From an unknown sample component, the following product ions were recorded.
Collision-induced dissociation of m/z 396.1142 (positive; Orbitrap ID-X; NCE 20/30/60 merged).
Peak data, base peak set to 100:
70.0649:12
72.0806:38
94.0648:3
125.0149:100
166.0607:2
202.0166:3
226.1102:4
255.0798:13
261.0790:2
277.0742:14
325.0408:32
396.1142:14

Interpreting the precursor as [M+H]+ gives M = 396.1142 - 1.0073, i.e. 395.1069 Da.
formula_candidates=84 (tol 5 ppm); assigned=C18H22ClN3O3S; error=-0.3 ppm; rdbe=9
Can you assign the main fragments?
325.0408 C14H14ClN2O3S+, loss of pyrrolidine (C4H9N)
255.0798 C11H15N2O3S+, loss of C7H8ClN
125.0149 C7H6Cl+, loss of C11H17N3O3S; chlorobenzyl
72.0806 C4H10N+, loss of C14H13ClN2O3S
70.0649 C4H8N+, loss of C14H15ClN2O3S; pyrrolinium (proline/pyrrolidine immonium)
What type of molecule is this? Carboxylic acid derivatives
Spectrum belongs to N-[(2-CHLOROPHENYL)METHYL]-3,5-DIMETHYL-4-(PYRROLIDINE-1-SULFONYL)-1H-PYRROLE-2-CARBOXAMIDE (C18H22ClN3O3S); structure given as N(Cc1ccccc1Cl)C(=O)c1[nH]c(C)c(S(=O)(=O)N2CCCC2)c1C.
